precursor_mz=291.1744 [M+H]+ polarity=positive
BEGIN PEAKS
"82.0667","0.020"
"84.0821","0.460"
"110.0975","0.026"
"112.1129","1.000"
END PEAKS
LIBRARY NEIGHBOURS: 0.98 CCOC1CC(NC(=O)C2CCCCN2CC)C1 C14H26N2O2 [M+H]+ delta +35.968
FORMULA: C13H26N2O3S
FRAGMENTS: 112.1129 C7H14N+, 84.0821 C5H10N+
DIAGNOSTIC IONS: 84.0821 = tetrahydropyridinium (piperidine type)
GROUPS: amide; sulfone; tertiary amine; piperidine
SMILES: CCN1CCCCC1C(=O)NC(C)CS(=O)(=O)CC
INSTRUMENT: Bruker timsTOF Pro 2
COLLISION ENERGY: 60 eV
CCS: 164.9
